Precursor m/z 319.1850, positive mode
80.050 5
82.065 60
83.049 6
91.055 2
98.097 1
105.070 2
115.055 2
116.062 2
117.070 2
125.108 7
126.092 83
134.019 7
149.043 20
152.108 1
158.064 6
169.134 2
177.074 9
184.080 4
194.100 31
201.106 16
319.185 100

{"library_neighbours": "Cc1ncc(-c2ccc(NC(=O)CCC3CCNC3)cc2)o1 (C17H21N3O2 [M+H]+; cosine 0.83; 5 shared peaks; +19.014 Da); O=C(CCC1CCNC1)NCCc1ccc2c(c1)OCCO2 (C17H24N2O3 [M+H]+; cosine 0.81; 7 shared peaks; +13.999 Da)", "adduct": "[M+H]+", "neutral_mass": "318.1766", "candidate_formulas": "C18H26N2OS (+3.6 ppm), C14H26N2O6 (-4.3 ppm), C19H27O2P (+9.0 ppm); 26 CHNOPSFCl formulas within 10 ppm", "formula": "C18H26N2OS", "fragments": "201.106 C9H17N2OS+, 194.100 C11H16NS+, 177.074 C11H13S+, 149.043 C9H9S+, 134.019 C8H6S+, 126.092 C7H12NO+, 125.108 C7H13N2+, 82.065 C5H8N+", "groups": "amide, secondary amine, thioether, benzene ring, piperidine", "smiles": "CC1SCCN(C(=O)CC2CCNCC2)C1c1ccccc1", "instrument": "Bruker timsTOF Pro 2", "collision_energy": "stepped 20/40/60 eV", "ccs": "179.0"}
